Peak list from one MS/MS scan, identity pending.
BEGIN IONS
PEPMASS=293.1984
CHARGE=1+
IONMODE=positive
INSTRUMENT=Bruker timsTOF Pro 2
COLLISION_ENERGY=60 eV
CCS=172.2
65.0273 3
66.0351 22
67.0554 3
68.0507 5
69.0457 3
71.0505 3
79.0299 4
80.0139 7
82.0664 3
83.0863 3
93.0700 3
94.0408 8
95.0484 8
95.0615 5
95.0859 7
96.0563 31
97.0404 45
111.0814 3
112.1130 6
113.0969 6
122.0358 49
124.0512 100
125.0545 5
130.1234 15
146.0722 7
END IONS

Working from [M+H]+: M = 293.1984 - 1.0073 = 292.1911 Da.
Of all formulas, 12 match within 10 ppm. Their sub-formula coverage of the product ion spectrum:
C8H24N10S +1.8 ppm, 47%
C15H24N4O2 +4.1 ppm, 99%
C10H25ClN8 +7.0 ppm, 59%
C10H22F2N8 -8.3 ppm, 47%
C8H21FN10O +9.4 ppm, 49%
Peak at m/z 111.0814: consistent with C7H11O+ from C15H24N4O2, impossible for C10H25ClN8.
Final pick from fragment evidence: C15H24N4O2, at +4.1 ppm, RDBE 6.
Major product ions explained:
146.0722 C8H8N3+, loss of C7H17NO2
130.1234 C7H16NO+, loss of C8H9N3O
124.0512 C5H6N3O+, loss of C10H19NO
122.0358 C5H4N3O+, loss of C10H21NO
96.0563 C4H6N3+, loss of C11H19NO2
95.0859 C7H11+, loss of C8H14N4O2
95.0484 C6H7O+, loss of C9H18N4O
94.0408 C4H4N3+, loss of C11H21NO2
66.0351 C4H4N+, loss of C11H21N3O2
Fragment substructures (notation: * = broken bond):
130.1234 *N1CCC(CCCO)C1
124.0512 *Nc1nnccc1C(*)=O
122.0358 *Nc1nnccc1C(*)=O
96.0563 *Nc1nnccc1*
Identification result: 3-(1-{3-[(propan-2-yl)amino]pyridazine-4-carbonyl}pyrrolidin-3-yl)propan-1-ol (C15H24N4O2) with SMILES CC(C)Nc1nnccc1C(=O)N1CCC(CCCO)C1.
